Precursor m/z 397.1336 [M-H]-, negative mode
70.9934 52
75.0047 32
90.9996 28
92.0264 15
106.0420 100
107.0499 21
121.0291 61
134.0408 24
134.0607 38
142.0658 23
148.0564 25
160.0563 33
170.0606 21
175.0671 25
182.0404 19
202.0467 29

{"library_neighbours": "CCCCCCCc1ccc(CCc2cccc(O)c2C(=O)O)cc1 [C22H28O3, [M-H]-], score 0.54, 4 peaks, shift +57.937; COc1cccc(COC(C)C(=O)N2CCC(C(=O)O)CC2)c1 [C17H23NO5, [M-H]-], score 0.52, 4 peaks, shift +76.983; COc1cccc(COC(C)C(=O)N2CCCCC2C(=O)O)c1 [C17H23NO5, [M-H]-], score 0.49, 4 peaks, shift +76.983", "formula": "C20H19F5N2O", "fragments": "160.0563 C10H7FN-; 134.0607 C8H8NO-; 106.0420 C7H6O-", "class": "Tryptamines and derivatives", "smiles": "Fc1ccc2c(CCNCc3cccc(OCC(F)(F)C(F)F)c3)c[nH]c2c1", "name": "Idalopirdine", "instrument": "Orbitrap ID-X", "collision_energy": "NCE 60"}
